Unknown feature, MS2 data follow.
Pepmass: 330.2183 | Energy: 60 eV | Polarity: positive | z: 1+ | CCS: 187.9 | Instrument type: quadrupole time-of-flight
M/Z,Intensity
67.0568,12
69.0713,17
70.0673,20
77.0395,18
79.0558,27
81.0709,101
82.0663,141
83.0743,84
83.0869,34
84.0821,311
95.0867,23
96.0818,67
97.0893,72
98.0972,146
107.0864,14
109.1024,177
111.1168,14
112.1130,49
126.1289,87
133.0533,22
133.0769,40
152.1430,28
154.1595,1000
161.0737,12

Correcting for [M+H]+, the parent compound comes out at 330.2183 - 1.0073 = 329.2110 Da.
Formula: C19H27N3O2, +2.1 ppm, RDBE 8 (one of 19 candidates at 10 ppm).
MS2 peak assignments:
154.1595 C10H20N+, loss of C9H8N2O2
126.1289 C8H16N+, loss of C11H12N2O2
109.1024 C8H13+, loss of C11H15N3O2
98.0972 C6H12N+, loss of C13H16N2O2
97.0893 C6H11N+, loss of C13H17N2O2
84.0821 C5H10N+, loss of C14H18N2O2; tetrahydropyridinium (piperidine type)
83.0743 C5H9N+, loss of C14H19N2O2
82.0663 C5H8N+, loss of C14H20N2O2
81.0709 C6H9+, loss of C13H19N3O2
The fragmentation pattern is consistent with CC(C)CC1CCCN(CC(=O)N2CC(=O)Nc3ccccc32)C1, formula C19H27N3O2.
Because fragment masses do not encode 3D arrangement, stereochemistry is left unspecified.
